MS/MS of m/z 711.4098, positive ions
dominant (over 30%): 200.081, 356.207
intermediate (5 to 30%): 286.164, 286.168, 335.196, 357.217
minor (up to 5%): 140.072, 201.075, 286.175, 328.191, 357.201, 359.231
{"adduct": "[2M+H]+", "neutral_mass": "355.2008", "formula": "C19H25N5O2", "precursor_ion": "C38H51N10O4+", "fragments": "356.207 C19H26N5O2+; 286.168 C15H20N5O+; 200.081 C11H10N3O+; 140.072 C7H10NO2+", "smiles": "CCc1nc(-c2ccc(C(=O)N3CCN(C(=O)C(C)C)CC3)cc2)n[nH]1", "instrument": "Bruker timsTOF Pro 2", "collision_energy": "20/40/60 eV combined", "ccs": "257.4"}
